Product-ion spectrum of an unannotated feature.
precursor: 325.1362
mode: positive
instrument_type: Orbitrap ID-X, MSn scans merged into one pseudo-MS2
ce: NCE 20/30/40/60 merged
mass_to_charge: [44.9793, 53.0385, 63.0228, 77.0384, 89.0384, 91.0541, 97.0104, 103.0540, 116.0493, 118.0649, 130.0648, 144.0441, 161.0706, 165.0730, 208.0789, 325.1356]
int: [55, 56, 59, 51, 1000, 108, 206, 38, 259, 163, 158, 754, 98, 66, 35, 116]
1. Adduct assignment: [M+H]+
2. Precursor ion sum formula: C19H21N2OS+
3. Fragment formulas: 165.0730 C10H13S+; 161.0706 C9H9N2O+; 144.0441 C9H6NO+; 118.0649 C8H8N+; 116.0493 C8H6N+; 97.0104 C5H5S+; 77.0384 C6H5+; 53.0385 C4H5+
4. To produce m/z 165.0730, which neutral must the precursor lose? C9H8N2O
5. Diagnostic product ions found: 77.0384 = phenyl
6. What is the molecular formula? C19H20N2OS
7. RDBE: 11
8. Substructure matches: amide; benzene ring; indole; thiophene
9. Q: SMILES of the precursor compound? O=C(NCC1(c2ccsc2)CCCC1)c1cc2ccccc2[nH]1
